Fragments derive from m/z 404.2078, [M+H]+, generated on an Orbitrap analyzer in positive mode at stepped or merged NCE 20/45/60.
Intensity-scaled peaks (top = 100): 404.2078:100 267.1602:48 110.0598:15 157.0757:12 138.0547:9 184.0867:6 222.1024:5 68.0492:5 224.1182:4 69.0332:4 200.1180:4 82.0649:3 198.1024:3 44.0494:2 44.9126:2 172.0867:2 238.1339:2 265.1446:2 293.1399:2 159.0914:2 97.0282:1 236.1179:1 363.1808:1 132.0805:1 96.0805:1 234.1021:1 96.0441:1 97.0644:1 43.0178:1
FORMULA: C23H25N5O2
SMILES: Cc1noc(C)c1CC(=O)N1CC2CN(c3ccc(-c4ccccc4)nn3)CC2C1
NAME: 2-(3,5-dimethyl-1,2-oxazol-4-yl)-1-[5-(6-phenylpyridazin-3-yl)-octahydropyrrolo[3,4-c]pyrrol-2-yl]ethan-1-one
